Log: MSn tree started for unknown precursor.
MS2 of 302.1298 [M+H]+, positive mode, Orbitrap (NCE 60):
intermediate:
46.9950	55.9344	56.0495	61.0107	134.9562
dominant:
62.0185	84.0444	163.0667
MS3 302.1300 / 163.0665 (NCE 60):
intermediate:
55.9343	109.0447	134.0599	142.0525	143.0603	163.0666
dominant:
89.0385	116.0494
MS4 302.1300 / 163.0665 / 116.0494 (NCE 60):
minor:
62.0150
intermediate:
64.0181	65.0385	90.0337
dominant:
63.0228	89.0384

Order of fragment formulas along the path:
C16H17FN3O2+, minus C7H9NO2 gives C9H8FN2+, minus CH2FN gives C8H6N+
What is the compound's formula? C16H16FN3O2
Enter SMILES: CC(C(=O)Nc1cnc2c(F)cccc2c1)C1CCC(=O)N1
